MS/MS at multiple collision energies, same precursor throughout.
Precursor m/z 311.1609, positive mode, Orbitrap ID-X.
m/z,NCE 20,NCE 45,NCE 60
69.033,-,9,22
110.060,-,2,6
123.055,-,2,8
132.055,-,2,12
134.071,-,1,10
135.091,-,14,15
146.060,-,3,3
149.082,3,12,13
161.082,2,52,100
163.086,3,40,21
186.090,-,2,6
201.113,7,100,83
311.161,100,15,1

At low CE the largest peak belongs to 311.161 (C16H19N6O+); by high CE, 161.082 (C8H9N4+) is largest.
{"adduct": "[M+H]+", "fragments": "201.113 C11H13N4+; 163.086 C9H11N2O+; 161.082 C8H9N4+; 149.082 C7H9N4+; 135.091 C8H11N2+; 132.055 C7H6N3+", "formula": "C16H18N6O", "smiles": "Cc1ccc(=O)n(CC2CN(c3ncnc4cc(C)[nH]c34)C2)n1"}
